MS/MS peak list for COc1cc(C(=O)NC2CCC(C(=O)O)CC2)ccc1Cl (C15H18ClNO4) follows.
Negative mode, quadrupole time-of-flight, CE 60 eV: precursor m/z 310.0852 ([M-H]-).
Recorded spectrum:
strong (>30%): 250.0644 [C13H13ClNO2-] 222.0335 [C11H9ClNO2-] 141.0110 [C7H6ClO-] 125.9876 [C6H3ClO-] 91.0182 [C6H3O-]
medium (5-30%): 276.0433 [C14H11ClNO3-] 248.0135 [C12H7ClNO3-] 232.0148 194.0028 [C9H5ClNO2-] 160.0414 [C9H6NO2-] 158.0602 [C10H8NO-] 144.0447 [C9H6NO-] 128.0003 125.9841 107.0497 [C7H7O-] 105.0334 [C7H5O-] 96.0438 [C5H6NO-]
weak (<5%): 164.0830
CCS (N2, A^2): 179.8
